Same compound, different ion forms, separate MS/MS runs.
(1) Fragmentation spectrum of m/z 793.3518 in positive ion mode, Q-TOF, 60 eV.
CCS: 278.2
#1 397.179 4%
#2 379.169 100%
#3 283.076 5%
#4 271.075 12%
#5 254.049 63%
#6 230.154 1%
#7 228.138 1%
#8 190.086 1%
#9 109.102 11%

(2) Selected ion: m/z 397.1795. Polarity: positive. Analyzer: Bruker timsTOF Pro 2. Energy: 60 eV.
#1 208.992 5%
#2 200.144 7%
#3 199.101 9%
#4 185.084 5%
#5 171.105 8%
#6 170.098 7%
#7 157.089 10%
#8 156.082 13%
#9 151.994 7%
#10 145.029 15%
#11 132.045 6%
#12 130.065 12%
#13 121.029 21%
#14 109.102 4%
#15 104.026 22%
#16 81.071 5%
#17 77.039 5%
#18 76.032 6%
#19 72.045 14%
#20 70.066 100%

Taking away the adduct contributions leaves 396.1723 from 793.3518 as [2M+H]+; 396.1722 from 397.1795 as [M+H]+.
1. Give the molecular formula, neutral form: C19H28N2O5S
2. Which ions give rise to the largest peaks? from the [2M+H]+ precursor, 397.179 C19H29N2O5S+; 379.169 C19H27N2O4S+; 271.075 C11H15N2O4S+; 254.049 C11H12NO4S+; 109.102 C8H13+
3. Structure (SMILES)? C(=O)(CS(=O)(=O)c1ccc(C(=O)N2CCC(O)(CCC)CC2)cc1)N(C)C
4. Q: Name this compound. 2-[4-(4-hydroxy-4-propylpiperidine-1-carbonyl)benzenesulfonyl]-N,N-dimethylacetamide
